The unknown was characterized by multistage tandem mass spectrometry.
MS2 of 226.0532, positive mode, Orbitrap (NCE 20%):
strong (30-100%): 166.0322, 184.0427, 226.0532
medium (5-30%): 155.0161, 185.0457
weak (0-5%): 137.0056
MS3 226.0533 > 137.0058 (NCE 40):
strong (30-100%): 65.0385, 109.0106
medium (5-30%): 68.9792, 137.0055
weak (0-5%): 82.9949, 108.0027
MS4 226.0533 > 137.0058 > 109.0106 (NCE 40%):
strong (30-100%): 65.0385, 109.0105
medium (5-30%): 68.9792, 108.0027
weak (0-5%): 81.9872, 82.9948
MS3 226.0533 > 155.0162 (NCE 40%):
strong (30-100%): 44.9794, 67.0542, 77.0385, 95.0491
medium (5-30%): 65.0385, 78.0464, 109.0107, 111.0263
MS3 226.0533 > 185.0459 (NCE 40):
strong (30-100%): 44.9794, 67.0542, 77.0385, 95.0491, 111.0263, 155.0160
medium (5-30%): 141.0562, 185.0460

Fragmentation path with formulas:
C10H12NO3S+ -(C3H7NO2)-> C7H5OS+ -(CO)-> C6H5S+
C10H12NO3S+ -(C3H5NO)-> C7H7O2S+
{"adduct": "[M+H]+", "formula": "C10H11NO3S", "name": "5-acetyl-4H,5H,6H,7H-thieno[3,2-c]pyridine-2-carboxylic acid", "smiles": "CC(=O)N1CCc2sc(C(=O)O)cc2C1"}
